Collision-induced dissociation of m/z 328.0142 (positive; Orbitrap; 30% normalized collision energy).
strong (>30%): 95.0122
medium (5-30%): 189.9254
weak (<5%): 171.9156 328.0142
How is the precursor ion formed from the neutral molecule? [M+H]+. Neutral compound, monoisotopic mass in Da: 327.0065. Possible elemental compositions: C14H11Cl2NO4 (+1.3 ppm), C9H10FNO9S (+2.7 ppm), C19H6NO3P (-4.9 ppm); 46 CHNOPSFCl formulas within 5 ppm. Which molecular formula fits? C14H11Cl2NO4. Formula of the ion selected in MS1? C14H12Cl2NO4+. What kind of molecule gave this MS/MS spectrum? Benzenoids / Phenol esters. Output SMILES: CN(C(=O)C(Cl)Cl)c1ccc(OC(=O)c2ccco2)cc1. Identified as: Diloxanide furoate.
